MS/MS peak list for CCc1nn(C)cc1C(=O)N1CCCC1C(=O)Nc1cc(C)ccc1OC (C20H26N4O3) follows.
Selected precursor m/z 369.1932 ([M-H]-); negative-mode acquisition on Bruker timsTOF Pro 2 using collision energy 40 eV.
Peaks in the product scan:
<masses>121.053 136.076 148.041 204.078 217.085 232.110</masses>
<heights>100 5 79 68 3 33</heights>
